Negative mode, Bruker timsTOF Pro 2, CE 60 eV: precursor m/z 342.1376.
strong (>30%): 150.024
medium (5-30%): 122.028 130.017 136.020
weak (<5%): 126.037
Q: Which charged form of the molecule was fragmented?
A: [M-H]-
Q: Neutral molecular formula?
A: C17H18FN5O2
Q: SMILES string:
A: CN1C(=O)CC(CNc2nc3cc(F)ccc3o2)C1c1nccn1C
